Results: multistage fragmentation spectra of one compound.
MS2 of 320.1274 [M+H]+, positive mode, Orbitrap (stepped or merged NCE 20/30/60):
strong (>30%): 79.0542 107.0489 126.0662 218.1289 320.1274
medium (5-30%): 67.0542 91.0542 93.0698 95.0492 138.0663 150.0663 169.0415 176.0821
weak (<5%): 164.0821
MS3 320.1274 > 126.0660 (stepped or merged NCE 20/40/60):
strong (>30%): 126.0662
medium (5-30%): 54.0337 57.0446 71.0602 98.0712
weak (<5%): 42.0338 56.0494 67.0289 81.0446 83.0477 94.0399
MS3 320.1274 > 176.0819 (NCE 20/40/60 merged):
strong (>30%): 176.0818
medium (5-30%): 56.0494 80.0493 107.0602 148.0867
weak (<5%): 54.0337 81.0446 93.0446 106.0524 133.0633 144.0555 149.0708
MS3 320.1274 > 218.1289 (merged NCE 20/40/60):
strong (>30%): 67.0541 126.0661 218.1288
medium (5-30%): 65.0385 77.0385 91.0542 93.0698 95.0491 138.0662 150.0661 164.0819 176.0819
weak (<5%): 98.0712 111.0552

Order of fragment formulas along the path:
C15H19ClN5O+ -(C10H11ClN2)-> C5H8N3O+
C15H19ClN5O+ -(C6H9ClN2)-> C9H10N3O+
C15H19ClN5O+ -(C3H3ClN2)-> C12H16N3O+
FORMULA	C15H18ClN5O
SMILES	Cn1ccnc(N2C3CCC2CC(n2cc(Cl)cn2)C3)c1=O
